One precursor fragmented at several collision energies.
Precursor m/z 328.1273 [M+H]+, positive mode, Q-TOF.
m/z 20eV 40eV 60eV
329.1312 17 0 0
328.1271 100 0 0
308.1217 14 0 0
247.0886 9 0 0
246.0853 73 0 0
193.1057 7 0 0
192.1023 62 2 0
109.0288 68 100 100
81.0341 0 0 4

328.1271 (C15H17F3N3O2+) dominates at low energy and 109.0288 (C6H5O2+) at high energy.
Q: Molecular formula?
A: C15H16F3N3O2
Q: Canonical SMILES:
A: Cc1ccoc1C(=O)N1CCC(n2ccc(C(F)(F)F)n2)CC1
